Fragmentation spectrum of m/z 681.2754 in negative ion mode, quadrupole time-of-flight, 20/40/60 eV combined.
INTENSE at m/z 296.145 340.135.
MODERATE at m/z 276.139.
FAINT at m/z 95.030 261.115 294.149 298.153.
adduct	[2M-H]-
neutral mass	341.1427
formula	C20H20FNO3
precursor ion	C40H39F2N2O6-
rdbe	11
smiles	CC1(c2ccccc2)CCCN(C(=O)c2ccc(C(=O)O)cc2F)C1
